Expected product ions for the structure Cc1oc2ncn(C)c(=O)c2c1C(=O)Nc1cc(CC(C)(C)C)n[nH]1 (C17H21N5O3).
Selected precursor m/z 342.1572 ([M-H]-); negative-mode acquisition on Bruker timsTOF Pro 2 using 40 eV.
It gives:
tall (30-100%): 178.0989 [C9H12N3O-],258.1262,300.1238. medium (5-30%): 162.1034 [C9H12N3-],185.0468,187.0389,201.0548,230.1297,231.1142,246.1254,257.1057,274.1198.
Collision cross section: 193.5
